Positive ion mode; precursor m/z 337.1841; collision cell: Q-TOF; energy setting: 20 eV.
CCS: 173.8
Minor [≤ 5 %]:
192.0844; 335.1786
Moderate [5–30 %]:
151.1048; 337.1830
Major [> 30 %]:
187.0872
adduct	[M+H]+
precursor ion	C17H23F2N4O+
fragments	187.0872 C11H11N2O+; 151.1048 C6H13F2N2+
formula	C17H22F2N4O
rdbe	8
smiles	COc1ccc(-c2n[nH]cc2CN2CCN(CC(F)F)CC2)cc1
